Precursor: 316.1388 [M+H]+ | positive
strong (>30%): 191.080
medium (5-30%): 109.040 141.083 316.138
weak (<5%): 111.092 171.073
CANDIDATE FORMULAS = C10H17F4N5O2 (-1.0 ppm), C13H16F3N5O (+2.6 ppm), C15H25NO2S2 (-3.6 ppm), C9H23FN5O2PS (+6.7 ppm), C10H17N7O5 (+7.6 ppm); 35 CHNOPSFCl formulas within 10 ppm
FORMULA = C13H16F3N5O
FRAGMENTS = 191.080 C8H10F3N2+; 111.092 C6H11N2+; 109.040 C5H5N2O+
SMILES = n1[nH]c(C(=O)NC(c2c(C)nn(C)c2C)C(F)(F)F)cc1C
INSTRUMENT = Bruker timsTOF Pro 2
COLLISION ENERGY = 20/40/60 eV combined
CCS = 170.5
